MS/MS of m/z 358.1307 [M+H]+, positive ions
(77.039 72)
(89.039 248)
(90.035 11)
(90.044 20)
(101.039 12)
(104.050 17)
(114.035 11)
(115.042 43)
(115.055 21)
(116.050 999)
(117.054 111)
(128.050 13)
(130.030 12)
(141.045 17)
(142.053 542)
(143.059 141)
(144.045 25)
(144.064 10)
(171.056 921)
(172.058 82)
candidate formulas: C20H15N5O2 (+2.4 ppm), C11H22Cl2FN7O (-3.6 ppm), C9H21ClFN9OS (-7.9 ppm), C12H22F3N5S2 (-9.7 ppm); 72 CHNOPSFCl formulas within 10 ppm
formula: C20H15N5O2
precursor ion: C20H16N5O2+
fragments: 171.056 C10H7N2O+, 142.053 C9H6N2+, 77.039 C6H5+
smiles: O=C(Nc1ccc(Oc2ncccn2)cc1)c1ccn(-c2ccccc2)n1
name: 1-phenyl-N-[4-(pyrimidin-2-yloxy)phenyl]-1H-pyrazole-3-carboxamide
instrument: Bruker timsTOF Pro 2
collision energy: 60 eV
ccs: 197.0
